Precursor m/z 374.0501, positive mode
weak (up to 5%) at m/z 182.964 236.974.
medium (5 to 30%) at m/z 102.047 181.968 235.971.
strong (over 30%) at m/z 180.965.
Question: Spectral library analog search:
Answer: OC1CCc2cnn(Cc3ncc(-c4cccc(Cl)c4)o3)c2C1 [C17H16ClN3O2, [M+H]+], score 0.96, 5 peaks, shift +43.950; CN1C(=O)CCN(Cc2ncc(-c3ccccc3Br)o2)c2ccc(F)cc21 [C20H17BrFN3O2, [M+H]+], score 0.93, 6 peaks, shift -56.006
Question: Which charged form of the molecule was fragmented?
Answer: [M+H]+
Question: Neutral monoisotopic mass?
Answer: 373.0426
Question: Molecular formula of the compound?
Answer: C17H16BrN3O2
Question: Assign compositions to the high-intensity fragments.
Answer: 235.971 C10H7BrNO+
Question: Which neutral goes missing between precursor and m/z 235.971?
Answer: C7H10N2O
Question: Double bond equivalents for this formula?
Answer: 11
Question: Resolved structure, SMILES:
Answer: c1(-c2cnc(Cn3ncc4c3CC(O)CC4)o2)cccc(Br)c1
Question: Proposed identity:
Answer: 1-{[5-(3-bromophenyl)-1,3-oxazol-2-yl]methyl}-4,5,6,7-tetrahydro-1H-indazol-6-ol
Question: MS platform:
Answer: Bruker timsTOF Pro 2
Question: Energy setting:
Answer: 40 eV
Question: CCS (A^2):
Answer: 187.4
